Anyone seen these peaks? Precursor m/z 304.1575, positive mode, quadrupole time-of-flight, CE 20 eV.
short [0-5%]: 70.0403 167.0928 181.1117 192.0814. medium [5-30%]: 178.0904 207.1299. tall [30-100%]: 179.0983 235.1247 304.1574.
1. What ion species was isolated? [M+H]+
2. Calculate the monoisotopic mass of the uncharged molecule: 303.1495
3. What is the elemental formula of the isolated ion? C15H19FN5O+
4. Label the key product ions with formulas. 235.1247 C13H16FN2O+; 179.0983 C10H12FN2+; 178.0904 C10H11FN2+
5. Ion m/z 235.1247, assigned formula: C13H16FN2O+
6. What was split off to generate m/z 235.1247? C2H3N3
7. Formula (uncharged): C15H18FN5O
8. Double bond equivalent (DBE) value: 9
9. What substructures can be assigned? amide; aniline nitrogen; benzene ring; piperazine; aryl fluoride
10. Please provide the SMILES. CC(C(=O)N1CCN(c2ccc(F)cc2)CC1)n1cncn1
